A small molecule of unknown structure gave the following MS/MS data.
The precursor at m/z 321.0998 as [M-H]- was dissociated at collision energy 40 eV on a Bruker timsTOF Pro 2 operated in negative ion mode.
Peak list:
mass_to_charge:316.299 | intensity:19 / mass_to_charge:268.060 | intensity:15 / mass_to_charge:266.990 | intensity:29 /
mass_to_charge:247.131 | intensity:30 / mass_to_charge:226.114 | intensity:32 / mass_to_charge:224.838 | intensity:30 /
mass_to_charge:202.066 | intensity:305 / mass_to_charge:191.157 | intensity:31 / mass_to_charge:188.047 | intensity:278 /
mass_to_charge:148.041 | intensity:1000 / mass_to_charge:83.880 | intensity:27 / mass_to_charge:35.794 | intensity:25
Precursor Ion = C17H13N4O3-
Formula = C17H14N4O3
Rdbe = 13
Smiles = O=C(Cn1cc(-c2ccc([N+](=O)[O-])cc2)cn1)Nc1ccccc1
